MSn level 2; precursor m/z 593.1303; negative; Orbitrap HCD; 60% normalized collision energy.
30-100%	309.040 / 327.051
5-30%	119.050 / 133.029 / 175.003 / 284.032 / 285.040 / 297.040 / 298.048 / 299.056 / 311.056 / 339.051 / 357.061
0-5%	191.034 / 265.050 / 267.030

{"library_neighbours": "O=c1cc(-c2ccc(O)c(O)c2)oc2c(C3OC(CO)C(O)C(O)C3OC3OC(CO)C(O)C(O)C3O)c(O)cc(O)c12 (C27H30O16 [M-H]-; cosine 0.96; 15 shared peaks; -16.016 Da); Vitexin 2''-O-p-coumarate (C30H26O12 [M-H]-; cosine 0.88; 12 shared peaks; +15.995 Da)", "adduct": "[M-H]-", "candidate_formulas": "C30H26O13 (+0.4 ppm), C26H27N8O3PS2 (-1.6 ppm), C27H38Cl2FO3PS2 (+2.5 ppm), C39H24ClFO3 (-3.7 ppm), C36H15FN8O (+3.9 ppm); 472 CHNOPSFCl formulas within 5 ppm", "formula": "C30H26O13", "fragments": "327.051 C17H11O7-, 309.040 C17H9O6-, 299.056 C16H11O6-", "np_class": "Shikimates and Phenylpropanoids > Flavonoids > Flavones", "name": "Orientin-2''-O-p-trans-coumarate", "smiles": "O=C(C=Cc1ccc(O)cc1)OC1C(c2c(O)cc(O)c3c(=O)cc(-c4ccc(O)c(O)c4)oc23)OC(CO)C(O)C1O", "main_family": "Fabaceae"}
